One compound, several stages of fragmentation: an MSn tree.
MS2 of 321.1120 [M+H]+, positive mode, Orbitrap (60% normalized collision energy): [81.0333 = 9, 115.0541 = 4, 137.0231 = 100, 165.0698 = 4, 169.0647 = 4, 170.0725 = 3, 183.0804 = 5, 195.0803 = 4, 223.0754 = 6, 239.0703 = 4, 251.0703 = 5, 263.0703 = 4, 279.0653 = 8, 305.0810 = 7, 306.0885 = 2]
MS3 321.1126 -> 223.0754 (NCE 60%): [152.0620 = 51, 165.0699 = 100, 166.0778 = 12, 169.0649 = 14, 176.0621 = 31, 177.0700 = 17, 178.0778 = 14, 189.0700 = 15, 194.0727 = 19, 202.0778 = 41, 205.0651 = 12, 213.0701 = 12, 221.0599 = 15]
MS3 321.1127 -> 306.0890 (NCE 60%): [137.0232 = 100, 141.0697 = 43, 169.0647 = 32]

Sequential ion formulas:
C20H17O4+ -(CH3)-> C19H14O4+
FORMULA: C20H16O4
NP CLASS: Shikimates and Phenylpropanoids > Isoflavonoids
SMILES: c1oc2cc(O)ccc2c(=O)c1-c1ccc2c(c1)C=CC(C)(C)O2
NAME: Corylin
REPORTED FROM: Cullen corylifolium, Erythrina sigmoidea, Erythrina sacleuxii and 2 more
